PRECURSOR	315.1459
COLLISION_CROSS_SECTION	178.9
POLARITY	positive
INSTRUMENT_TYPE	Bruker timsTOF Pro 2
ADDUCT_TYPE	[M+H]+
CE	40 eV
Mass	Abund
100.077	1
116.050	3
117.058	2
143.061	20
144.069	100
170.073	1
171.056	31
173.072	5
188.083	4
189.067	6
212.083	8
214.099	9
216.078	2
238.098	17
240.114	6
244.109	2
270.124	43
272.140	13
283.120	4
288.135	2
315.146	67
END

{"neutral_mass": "314.1379", "neutral_losses": "CH3NO (formamide (or NH3 + CO)) to 270.124", "formula": "C16H18N4O3", "rdbe": "10", "smiles": "COC1CC(C(N)=O)N(C(=O)c2ccc(-n3ccnc3)cc2)C1"}
